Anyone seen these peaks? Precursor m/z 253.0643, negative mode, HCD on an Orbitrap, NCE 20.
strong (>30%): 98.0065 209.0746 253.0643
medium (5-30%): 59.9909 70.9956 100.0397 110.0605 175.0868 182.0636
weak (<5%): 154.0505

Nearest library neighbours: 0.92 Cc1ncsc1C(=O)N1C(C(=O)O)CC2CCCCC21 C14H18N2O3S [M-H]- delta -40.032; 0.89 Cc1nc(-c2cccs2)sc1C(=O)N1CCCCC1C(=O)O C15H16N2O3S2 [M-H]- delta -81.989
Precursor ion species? [M-H]-
Possible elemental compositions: C9H16F2N2S2 (-2.8 ppm), C11H17ClF2S (+3.2 ppm), C11H14N2O3S (-3.7 ppm), C9H8F2N6O (-4.7 ppm); 12 CHNOPSFCl formulas within 5 ppm
What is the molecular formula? C11H14N2O3S
Precursor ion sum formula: C11H13N2O3S-
Neutral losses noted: CO2 (carbon dioxide) to 209.0746
Double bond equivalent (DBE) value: 6
SMILES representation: C(=O)(c1scnc1C)N1CCCCC1C(=O)O
